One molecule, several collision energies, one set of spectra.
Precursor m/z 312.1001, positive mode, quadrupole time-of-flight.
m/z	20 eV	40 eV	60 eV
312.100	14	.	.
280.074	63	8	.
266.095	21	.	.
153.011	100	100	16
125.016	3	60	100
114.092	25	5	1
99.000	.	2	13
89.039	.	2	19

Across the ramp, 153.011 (C8H6ClO+) is the base peak at the low end and 125.016 (C7H6Cl+) at the high end.
Adduct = [M+H]+
Formula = C15H18ClNO4
Smiles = COCC1(C(=O)O)CCCN1C(=O)c1cc(Cl)ccc1C
